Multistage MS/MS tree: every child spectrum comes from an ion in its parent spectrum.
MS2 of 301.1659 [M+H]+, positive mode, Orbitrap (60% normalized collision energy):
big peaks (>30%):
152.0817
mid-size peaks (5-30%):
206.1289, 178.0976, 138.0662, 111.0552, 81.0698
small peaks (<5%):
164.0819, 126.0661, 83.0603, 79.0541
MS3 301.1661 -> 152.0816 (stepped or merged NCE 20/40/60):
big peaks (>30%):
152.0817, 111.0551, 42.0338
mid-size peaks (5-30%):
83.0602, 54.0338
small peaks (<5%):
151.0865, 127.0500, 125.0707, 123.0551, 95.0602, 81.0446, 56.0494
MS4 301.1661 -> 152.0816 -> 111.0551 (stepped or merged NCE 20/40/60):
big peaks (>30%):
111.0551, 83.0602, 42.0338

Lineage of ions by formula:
C16H21N4O2+ -(C9H11NO)-> C7H10N3O+ -(C2H3N)-> C5H7N2O+
- Provide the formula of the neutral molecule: C16H20N4O2
- Deduced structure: Cn1ccnc(N2CCCC(COc3ccncc3)C2)c1=O
